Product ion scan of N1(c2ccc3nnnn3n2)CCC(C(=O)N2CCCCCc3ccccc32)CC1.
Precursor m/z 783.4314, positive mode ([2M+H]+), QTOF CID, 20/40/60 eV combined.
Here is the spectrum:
msms <- data.frame(peak_mz = c(147.0920, 336.2068, 392.2207),
  intensity = c(5, 18, 100))
